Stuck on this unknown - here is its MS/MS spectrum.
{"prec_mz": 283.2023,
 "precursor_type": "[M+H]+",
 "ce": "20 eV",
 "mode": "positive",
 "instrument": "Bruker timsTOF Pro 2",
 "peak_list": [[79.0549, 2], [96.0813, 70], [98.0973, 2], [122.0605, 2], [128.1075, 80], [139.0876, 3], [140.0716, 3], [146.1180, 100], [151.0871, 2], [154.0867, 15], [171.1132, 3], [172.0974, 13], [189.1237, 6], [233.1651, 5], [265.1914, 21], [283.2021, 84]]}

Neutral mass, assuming [M+H]+: 283.2023 - 1.0073 = 282.1950 Da.
Against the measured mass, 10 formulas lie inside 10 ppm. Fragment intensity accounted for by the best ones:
C8H26N8OS 0.0 ppm, 42%
C15H26N2O3 +2.4 ppm, 99%
C9H27N6O2P +6.1 ppm, 69%
C8H23FN8O2 +7.9 ppm, 64%
The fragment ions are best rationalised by C15H26N2O3 (delta +2.4 ppm, RDBE 4).
Subformula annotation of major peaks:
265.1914 C15H25N2O2+, loss of water (H2O)
233.1651 C14H21N2O+, loss of CH6O2
189.1237 C8H17N2O3+, loss of C7H10
172.0974 C8H14NO3+, loss of C7H13N
171.1132 C8H15N2O2+, loss of C7H12O
154.0867 C8H12NO2+, loss of C7H15NO
146.1180 C7H16NO2+, loss of C8H11NO
128.1075 C7H14NO+, loss of C8H13NO2
96.0813 C6H10N+, loss of C9H17NO3
Fragmentation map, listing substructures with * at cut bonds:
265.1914 *C1(COC)CCN(C(=O)NCC2=CCCCC2)CC1
233.1651 *CC1(*)CCN(C(=O)NCC2=CCCCC2)CC1
189.1237 *NC(=O)N1CCC(O)(COC)CC1
172.0974 *C(=O)N1CCC(O)(COC)CC1
Annotation: COCC1(O)CCN(C(=O)NCC2=CCCCC2)CC1, C15H26N2O3
